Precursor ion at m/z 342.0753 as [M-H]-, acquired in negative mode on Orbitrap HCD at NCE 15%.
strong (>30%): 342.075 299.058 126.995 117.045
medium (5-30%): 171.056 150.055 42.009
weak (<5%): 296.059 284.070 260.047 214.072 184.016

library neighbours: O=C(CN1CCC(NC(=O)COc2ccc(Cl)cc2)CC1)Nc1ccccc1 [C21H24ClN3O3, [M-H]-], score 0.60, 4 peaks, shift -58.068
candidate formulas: C14H10FN7O3 (-1.0 ppm), C13H18Cl2F3N3 (-1.2 ppm), C13H14FN3O7 (+2.9 ppm), C16H14ClN5O2 (-3.0 ppm); 47 CHNOPSFCl formulas within 5 ppm
formula: C16H14ClN5O2
precursor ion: C16H13ClN5O2-
smiles: O=C(COc1ccc(Cl)cc1)NCc1nnnn1-c1ccccc1
